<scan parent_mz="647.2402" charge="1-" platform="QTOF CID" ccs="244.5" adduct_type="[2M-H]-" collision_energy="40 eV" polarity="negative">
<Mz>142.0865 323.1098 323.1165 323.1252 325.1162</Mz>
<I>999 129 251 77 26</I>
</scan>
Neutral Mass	324.1241
Precursor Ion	C32H41Cl2N4O6-
Fragments	323.1165 C16H20ClN2O3-; 142.0865 C7H12NO2-
Formula	C16H21ClN2O3
Rdbe	7
Groups	carboxylic acid, urea, benzene ring, piperidine, aryl chloride
Name	1-{[(4-chloro-3-methylphenyl)methyl]carbamoyl}-5-methylpiperidine-3-carboxylic acid
Smiles	C1C(C)CC(C(=O)O)CN1C(=O)NCc1ccc(Cl)c(C)c1
